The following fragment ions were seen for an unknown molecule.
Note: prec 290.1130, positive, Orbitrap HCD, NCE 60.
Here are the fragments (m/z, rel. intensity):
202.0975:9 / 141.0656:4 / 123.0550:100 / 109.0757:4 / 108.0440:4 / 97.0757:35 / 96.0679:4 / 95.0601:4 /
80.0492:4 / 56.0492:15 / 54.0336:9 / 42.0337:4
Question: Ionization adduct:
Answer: [M+H]+
Question: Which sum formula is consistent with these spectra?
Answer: C14H15N3O4
Question: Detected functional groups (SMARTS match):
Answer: carboxylic acid, amide, benzene ring, pyrazole
Question: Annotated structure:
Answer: Cc1cc(C(=O)Nc2cccc(OCC(=O)O)c2)n(C)n1
Question: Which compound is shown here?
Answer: 2-[3-(1,3-dimethyl-1H-pyrazole-5-amido)phenoxy]acetic acid
